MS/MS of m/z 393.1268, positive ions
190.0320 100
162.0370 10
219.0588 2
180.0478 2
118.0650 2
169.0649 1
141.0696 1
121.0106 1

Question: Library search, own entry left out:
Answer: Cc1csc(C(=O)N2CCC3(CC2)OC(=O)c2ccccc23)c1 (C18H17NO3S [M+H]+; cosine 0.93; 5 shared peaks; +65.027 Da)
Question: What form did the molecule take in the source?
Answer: [M+H]+
Question: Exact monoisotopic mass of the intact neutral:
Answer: 392.1195
Question: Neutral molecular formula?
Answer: C22H20N2O3S
Question: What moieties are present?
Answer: lactone; amide; benzene ring; piperidine; thiazole
Question: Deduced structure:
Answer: CCc1nc2ccc(C(=O)N3CCC4(CC3)OC(=O)c3ccccc34)cc2s1
Question: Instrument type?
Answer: Orbitrap ID-X
Question: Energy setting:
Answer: NCE 60%
